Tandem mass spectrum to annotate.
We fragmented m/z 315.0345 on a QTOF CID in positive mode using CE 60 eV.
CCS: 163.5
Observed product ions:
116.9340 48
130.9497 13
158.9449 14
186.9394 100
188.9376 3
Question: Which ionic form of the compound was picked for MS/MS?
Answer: [M+H]+
Question: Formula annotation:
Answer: C12H15BrN2O3
Question: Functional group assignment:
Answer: amide; secondary amine; morpholine; pyrrolidine; furan; aryl bromide
Question: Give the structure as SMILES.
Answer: Cc1oc(Br)cc1C(=O)N1CCOC2CNCC21
